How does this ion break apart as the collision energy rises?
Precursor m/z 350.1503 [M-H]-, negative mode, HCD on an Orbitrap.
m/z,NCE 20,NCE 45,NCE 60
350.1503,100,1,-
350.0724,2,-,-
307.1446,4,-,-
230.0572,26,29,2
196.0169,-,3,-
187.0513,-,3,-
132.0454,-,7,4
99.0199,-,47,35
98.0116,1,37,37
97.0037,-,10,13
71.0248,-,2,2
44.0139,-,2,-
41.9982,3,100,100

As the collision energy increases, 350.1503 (C20H20N3O3-) gives way to 41.9982 (CNO-) as the dominant ion.
FRAGMENTS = 230.0572 C11H8N3O3-; 99.0199 C3H3N2O2-; 98.0116 C3H2N2O2-; 97.0037 C3HN2O2-; 41.9982 CNO-
FORMULA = C20H21N3O3
SMILES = CC(C)(C(=O)Nc1ccc(CC2NC(=O)NC2=O)cc1)c1ccccc1
